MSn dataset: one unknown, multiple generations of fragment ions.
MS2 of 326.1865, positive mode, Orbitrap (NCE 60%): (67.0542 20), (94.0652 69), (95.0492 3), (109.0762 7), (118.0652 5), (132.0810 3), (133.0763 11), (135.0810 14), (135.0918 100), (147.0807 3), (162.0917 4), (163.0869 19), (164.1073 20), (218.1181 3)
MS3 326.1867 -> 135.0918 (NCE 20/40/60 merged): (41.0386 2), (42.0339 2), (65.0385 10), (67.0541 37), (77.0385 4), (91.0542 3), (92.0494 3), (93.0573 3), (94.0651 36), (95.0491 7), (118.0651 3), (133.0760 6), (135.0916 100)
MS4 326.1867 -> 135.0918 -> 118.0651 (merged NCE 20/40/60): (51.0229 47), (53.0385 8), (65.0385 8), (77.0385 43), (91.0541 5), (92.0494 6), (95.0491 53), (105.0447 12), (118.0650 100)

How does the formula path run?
C19H24N3O2+ -(C11H13NO2)-> C8H11N2+ -(H3N)-> C8H8N+
How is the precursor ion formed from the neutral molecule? [M+H]+. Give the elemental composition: C19H23N3O2. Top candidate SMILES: COc1ccc2c(c1)CCN(C(=O)C1CCc3nc(C)[nH]c3C1)C2.
